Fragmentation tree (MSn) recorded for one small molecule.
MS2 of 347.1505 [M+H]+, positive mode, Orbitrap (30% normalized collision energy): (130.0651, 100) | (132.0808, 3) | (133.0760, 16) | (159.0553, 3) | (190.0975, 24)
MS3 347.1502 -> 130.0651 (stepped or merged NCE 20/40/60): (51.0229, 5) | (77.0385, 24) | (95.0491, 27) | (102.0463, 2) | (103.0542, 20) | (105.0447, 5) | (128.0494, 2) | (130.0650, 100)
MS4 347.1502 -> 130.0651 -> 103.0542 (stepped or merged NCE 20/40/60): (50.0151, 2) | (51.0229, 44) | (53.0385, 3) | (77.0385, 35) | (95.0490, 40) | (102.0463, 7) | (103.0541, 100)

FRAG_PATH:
C20H19N4O2+ -(C11H11N3O2)-> C9H8N+ -(CHN)-> C8H7+
Molecular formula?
C20H18N4O2
Elucidated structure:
CNC(=O)c1cc2cc(NC(=O)Cc3c[nH]c4ccccc34)ccc2[nH]1
